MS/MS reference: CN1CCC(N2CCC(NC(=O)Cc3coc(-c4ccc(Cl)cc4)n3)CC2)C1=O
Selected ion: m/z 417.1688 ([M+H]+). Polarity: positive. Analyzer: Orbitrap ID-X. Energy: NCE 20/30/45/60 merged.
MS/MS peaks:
strong (>30%): 99.091 [C5H11N2+] 110.096 [C7H12N+] 127.086 [C6H11N2O+] 181.133 [C10H17N2O+] 417.169 [C21H26ClN4O3+]
medium (5-30%): 44.049 [C2H6N+] 55.054 [C4H7+] 56.049 [C3H6N+] 58.065 [C3H8N+] 70.065 [C4H8N+] 82.065 [C5H8N+] 83.073 [C5H9N+] 137.015 207.056 220.016 [C11H7ClNO2+] 346.132 [C18H21ClN3O2+]
